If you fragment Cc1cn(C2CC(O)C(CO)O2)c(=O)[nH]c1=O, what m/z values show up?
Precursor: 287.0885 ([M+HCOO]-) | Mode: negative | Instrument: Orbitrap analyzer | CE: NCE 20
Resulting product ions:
low abundance, below 5%	125.0350 [C5H5N2O2-] / 151.0504 [C7H7N2O2-]
less abundant, 5-30%	41.9980 [CNO-]
abundant, above 30% of base peak	44.9976 / 241.0820 [C10H13N2O5-]
